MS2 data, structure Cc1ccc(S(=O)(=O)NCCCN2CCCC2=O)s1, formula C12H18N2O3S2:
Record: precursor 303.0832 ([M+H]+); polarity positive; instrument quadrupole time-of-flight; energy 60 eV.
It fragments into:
68.050 [66][C4H6N+] 69.034 [191][C4H5O+] 70.065 [428][C4H8N+] 85.011 [183][C4H5S+] 86.060 [20][C4H8NO+] 97.011 [136][C5H5S+] 97.076 [521][C5H9N2+] 98.060 [998][C5H8NO+]
113.006 [137] 125.108 [1000][C7H13N2+] 126.091 [129][C7H12NO+] 144.978 [32][C5H5OS2+]
CCS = 164.3
